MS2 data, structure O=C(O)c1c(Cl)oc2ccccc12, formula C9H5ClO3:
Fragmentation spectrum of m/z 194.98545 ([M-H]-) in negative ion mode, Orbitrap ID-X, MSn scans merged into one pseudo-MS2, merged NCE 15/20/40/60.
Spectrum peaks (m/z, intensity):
strong (>30%): 150.99533
medium (5-30%): 88.03168 116.02653
weak (<5%): 115.01870
